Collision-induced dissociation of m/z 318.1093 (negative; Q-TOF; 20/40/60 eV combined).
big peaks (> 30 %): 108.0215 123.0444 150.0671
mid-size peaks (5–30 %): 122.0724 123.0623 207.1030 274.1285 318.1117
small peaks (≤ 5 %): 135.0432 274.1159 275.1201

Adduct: [M-H]-. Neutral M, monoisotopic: 319.1168. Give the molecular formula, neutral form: C15H17N3O5. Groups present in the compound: carboxylic acid, amide, methoxy, benzene ring, pyrazole. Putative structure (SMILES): c1ccc(OC)cc1OC(C)CNC(=O)c1cc(C(=O)O)n[nH]1.
